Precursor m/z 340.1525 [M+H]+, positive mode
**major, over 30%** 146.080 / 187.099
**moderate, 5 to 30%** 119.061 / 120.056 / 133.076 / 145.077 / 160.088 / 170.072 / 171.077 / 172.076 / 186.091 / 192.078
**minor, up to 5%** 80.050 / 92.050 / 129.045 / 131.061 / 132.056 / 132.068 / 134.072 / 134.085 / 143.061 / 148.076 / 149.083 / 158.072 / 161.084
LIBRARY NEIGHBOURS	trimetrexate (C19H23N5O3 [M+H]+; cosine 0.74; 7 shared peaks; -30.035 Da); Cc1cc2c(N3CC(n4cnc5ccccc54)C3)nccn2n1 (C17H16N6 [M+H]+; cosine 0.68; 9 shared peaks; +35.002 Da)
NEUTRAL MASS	339.1444
FORMULA	C16H17N7O2
FRAGMENTS	192.078 C9H10N3O2+, 187.099 C10H11N4+, 170.072 C10H8N3+, 160.088 C9H10N3+, 145.077 C9H9N2+
GROUPS	nitro; pyridine; pyrazole
SMILES	Cc1cc2c(N3CC(Nc4ncc([N+](=O)[O-])cc4C)C3)nccn2n1
INSTRUMENT	Bruker timsTOF Pro 2
COLLISION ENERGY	40 eV
CCS	182.1
